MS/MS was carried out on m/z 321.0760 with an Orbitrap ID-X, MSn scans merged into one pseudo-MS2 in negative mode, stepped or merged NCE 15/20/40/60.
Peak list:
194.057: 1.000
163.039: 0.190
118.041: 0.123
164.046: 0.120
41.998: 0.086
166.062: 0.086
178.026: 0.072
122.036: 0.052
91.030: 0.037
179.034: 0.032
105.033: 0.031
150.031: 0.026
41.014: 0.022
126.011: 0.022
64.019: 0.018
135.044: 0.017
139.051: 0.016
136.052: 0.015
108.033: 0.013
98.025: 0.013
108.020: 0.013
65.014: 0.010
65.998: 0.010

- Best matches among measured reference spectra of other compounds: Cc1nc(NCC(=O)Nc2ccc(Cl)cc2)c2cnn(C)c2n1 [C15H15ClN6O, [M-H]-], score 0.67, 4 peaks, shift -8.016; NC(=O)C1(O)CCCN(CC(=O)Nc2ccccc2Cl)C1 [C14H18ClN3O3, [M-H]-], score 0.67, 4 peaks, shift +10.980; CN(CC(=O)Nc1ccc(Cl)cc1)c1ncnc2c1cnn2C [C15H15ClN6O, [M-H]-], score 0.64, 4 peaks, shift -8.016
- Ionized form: [M-H]-
- Formulas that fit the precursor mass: C14H15ClN4O3 (0.0 ppm), C9H20FO9P (+1.2 ppm), C9H16Cl2N8O (+2.7 ppm), C8H16F2N2O9 (+2.8 ppm), C9H15ClF4N4O2 (+4.1 ppm); 43 CHNOPSFCl formulas within 5 ppm
- MolecularFormula: C14H15ClN4O3
- Do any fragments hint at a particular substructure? 41.998 = cyanate
- Tentative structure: COCc1cc(=O)n(CC(=O)Nc2ccc(Cl)cc2)c(N)n1
- Identify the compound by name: 2-[2-AMINO-4-(METHOXYMETHYL)-6-OXO-1,6-DIHYDROPYRIMIDIN-1-YL]-N-(4-CHLOROPHENYL)ACETAMIDE
